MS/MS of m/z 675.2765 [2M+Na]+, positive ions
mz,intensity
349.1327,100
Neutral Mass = 326.1431
Formula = C19H19FN2O2
Precursor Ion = C38H38F2N4NaO4+
Fragments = 349.1327 C19H19FN2NaO2+
Rdbe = 11
Instrument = Bruker timsTOF Pro 2
Collision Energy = 60 eV
Ccs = 256.5
